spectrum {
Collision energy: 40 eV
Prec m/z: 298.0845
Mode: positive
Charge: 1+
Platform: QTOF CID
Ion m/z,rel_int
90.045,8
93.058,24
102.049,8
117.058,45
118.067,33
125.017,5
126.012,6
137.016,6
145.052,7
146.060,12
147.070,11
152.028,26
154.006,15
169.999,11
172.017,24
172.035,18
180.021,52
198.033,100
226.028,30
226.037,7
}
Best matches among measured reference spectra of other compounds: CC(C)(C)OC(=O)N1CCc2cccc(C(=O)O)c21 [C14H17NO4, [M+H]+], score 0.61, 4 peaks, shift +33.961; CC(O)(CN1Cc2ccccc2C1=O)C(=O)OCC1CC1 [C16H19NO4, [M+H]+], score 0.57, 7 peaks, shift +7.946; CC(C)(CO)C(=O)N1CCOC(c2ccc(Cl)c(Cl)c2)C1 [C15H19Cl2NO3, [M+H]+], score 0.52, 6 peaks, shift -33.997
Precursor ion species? [M+H]+
Formula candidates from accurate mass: C14H16ClNO4 (+1.5 ppm), C18H10F3N (+2.3 ppm), C7H12F5N3O4 (+8.2 ppm); 46 CHNOPSFCl formulas within 10 ppm
Which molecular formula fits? C14H16ClNO4
Assign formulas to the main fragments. 226.028 C10H9ClNO3+, 198.033 C9H9ClNO2+, 180.021 C9H7ClNO+, 172.017 C7H7ClNO2+, 154.006 C7H5ClNO+, 152.028 C8H7ClN+, 146.060 C9H8NO+, 93.058 C6H7N+
From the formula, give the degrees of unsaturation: 7
Inferred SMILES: C1CC1COC(C)C(=O)Nc1ccc(Cl)c(C(=O)O)c1
